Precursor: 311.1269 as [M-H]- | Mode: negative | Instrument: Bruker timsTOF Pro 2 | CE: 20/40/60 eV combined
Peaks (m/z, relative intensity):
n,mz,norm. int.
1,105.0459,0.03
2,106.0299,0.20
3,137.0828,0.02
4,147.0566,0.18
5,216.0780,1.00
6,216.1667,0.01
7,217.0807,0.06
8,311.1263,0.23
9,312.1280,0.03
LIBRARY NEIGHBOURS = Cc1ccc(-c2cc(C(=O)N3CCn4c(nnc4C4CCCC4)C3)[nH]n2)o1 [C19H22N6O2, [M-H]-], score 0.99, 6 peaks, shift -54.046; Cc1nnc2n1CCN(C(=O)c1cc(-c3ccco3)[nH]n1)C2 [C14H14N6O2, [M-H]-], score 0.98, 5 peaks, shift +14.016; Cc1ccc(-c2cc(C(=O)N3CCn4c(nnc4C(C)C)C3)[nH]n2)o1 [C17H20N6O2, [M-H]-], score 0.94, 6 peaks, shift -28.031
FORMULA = C15H16N6O2
FRAGMENTS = 216.0780 C11H10N3O2-; 147.0566 C8H7N2O-; 105.0459 C6H5N2-
GROUPS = amide, furan, pyrazole
SMILES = Cc1ccc(-c2cc(C(=O)N3CCn4c(C)nnc4C3)[nH]n2)o1
